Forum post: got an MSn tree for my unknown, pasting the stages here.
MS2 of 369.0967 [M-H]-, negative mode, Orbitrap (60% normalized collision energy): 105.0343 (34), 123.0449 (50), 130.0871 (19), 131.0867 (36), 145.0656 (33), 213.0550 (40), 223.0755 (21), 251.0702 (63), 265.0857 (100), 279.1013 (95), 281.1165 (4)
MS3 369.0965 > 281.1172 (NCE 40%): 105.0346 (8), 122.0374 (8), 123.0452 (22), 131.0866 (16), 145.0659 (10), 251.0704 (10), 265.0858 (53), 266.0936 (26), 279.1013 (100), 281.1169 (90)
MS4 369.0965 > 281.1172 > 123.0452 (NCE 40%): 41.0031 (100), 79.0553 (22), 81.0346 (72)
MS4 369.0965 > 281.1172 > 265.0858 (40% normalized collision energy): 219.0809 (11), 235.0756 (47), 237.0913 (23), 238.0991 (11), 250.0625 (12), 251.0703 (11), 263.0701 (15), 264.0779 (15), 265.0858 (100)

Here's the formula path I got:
C20H17O7- -(C2O4)-> C18H17O3- -(C11H10O)-> C7H7O2-
C20H17O7- -(C2O4)-> C18H17O3- -(CH4)-> C17H13O3-
Question: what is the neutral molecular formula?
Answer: C20H18O7
Question: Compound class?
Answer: Depsides and depsidones
Question: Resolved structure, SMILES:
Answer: CC=C(C)c1c2c(c(C)c(O)c1C(=O)O)OC(=O)c1c(C)cc(O)cc1O2
Question: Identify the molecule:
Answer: aspergillusidone A
